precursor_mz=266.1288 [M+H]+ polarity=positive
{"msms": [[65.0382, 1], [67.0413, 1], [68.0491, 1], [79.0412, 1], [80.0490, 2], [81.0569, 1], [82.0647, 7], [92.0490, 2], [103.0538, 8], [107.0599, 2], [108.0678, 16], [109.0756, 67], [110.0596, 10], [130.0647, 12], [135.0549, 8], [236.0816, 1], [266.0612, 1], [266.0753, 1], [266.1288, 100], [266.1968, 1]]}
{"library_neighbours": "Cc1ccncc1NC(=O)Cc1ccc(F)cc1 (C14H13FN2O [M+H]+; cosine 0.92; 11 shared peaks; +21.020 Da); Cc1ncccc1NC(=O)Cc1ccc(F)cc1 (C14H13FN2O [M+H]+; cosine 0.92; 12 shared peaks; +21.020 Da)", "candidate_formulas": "C16H15N3O (0.0 ppm), C8H16F5N3O (+0.6 ppm), C8H19N5O3S (+2.5 ppm), C13H16FN3O2 (-4.3 ppm), C11H15F4N3 (+5.0 ppm); 6 CHNOPSFCl formulas within 5 ppm", "formula": "C16H15N3O", "fragments": "135.0549 C7H7N2O+; 130.0647 C9H8N+; 109.0756 C6H9N2+; 108.0678 C6H8N2+; 103.0538 C8H7+", "groups": "amide, nitrile, benzene ring, pyridine", "smiles": "Cc1ccncc1NC(=O)C(C)c1cccc(C#N)c1", "instrument": "Orbitrap ID-X", "collision_energy": "stepped or merged NCE 20/45/60"}
